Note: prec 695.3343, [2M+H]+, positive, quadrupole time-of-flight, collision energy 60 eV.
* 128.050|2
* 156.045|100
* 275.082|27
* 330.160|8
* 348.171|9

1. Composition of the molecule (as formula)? C21H21N3O2
2. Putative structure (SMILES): c1cc(C(=O)N(CC)CC)ccc1NC(=O)c1cccc2cccnc12
